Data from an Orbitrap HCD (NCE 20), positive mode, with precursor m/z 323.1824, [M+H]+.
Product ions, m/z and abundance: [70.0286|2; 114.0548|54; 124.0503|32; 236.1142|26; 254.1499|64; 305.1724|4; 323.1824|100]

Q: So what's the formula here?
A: C14H22N6O3
Q: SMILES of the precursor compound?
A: O=C(CCn1cncn1)N1CCN(C(=O)N2CCOCC2)CC1
